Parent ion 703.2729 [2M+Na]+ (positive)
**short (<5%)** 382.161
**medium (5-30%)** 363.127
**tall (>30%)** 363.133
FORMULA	C19H20N2O4
INSTRUMENT	Bruker timsTOF Pro 2
COLLISION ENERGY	20 eV
CCS	253.8
